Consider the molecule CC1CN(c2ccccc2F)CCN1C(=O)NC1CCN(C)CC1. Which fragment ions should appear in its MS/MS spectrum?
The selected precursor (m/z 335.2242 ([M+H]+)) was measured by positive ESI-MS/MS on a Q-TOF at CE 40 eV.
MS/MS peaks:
96.0816|0.05 "C6H10N+"; 98.0974|0.40 "C6H12N+"; 113.0719|0.04 "C5H9N2O+"; 138.0724|0.04 "C8H9FN+"; 141.1028|1.00 "C7H13N2O+"; 152.0877|0.11 "C9H11FN+"; 195.1299|0.17 "C11H16FN2+"; 221.1094|0.05 "C12H14FN2O+"
